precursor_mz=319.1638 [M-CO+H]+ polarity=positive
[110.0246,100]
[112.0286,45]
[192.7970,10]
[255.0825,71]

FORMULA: C16H21F3N2O3
PRECURSOR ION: C15H22F3N2O2+
FRAGMENTS: 110.0246 C5H4NO2+
RDBE: 6
SMILES: CCOc1cccc(CNC(=O)C2COCCN2CC(F)(F)F)c1
INSTRUMENT: Bruker timsTOF Pro 2
COLLISION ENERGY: 20/40/60 eV combined
CCS: 172.5
